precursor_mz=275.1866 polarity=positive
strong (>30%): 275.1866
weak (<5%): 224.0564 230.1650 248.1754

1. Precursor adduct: [M+H]+
2. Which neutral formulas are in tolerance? C15H22N4O (-0.1 ppm), C15H30S2 (+1.6 ppm), C12H23FN4O2 (-4.3 ppm), C10H22F4N4 (+4.6 ppm), C14H26O5 (+4.7 ppm)
3. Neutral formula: C15H22N4O
4. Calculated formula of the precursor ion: C15H23N4O+
5. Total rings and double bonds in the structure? 7
6. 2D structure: NC(=O)c1cc(N2CCC(C3CCCN3)CC2)ccn1
7. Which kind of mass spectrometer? Orbitrap ID-X
8. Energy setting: NCE 20
